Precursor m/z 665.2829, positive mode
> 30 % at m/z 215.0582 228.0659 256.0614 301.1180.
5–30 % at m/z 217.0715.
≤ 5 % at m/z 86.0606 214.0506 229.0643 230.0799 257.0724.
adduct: [2M+H]+
formula: C17H20N2O5
fragments: 301.1180 C16H17N2O4+, 256.0614 C14H10NO4+, 230.0799 C13H12NO3+, 228.0659 C13H10NO3+, 214.0506 C12H8NO3+
groups: amide; methoxy; benzene ring; furan
smiles: CCNC(=O)COc1cccc(NC(=O)c2ccc(COC)o2)c1
name: N-{3-[(ethylcarbamoyl)methoxy]phenyl}-5-(methoxymethyl)furan-2-carboxamide
instrument: Bruker timsTOF Pro 2
collision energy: 40 eV
ccs: 244.0
